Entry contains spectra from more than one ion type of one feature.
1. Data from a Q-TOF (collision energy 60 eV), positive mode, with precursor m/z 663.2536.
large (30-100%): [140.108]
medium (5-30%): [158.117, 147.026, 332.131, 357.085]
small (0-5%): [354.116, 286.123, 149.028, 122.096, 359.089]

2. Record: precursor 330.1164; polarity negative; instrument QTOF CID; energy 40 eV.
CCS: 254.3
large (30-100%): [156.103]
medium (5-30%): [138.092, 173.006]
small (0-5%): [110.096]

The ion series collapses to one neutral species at 331.1232 from 663.2536 as [2M+H]+, 331.1237 from 330.1164 as [M-H]-.
{"formula": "C18H21NO3S", "fragments": "from the [M-H]- precursor, 173.006 C10H5OS-, 156.103 C8H14NO2-, 138.092 C8H12NO-, 110.096 C7H12N-", "smiles": "O=C(O)CCC1CCCCN1C(=O)Cc1csc2ccccc12", "name": "3-{1-[2-(1-benzothiophen-3-yl)acetyl]piperidin-2-yl}propanoic acid"}
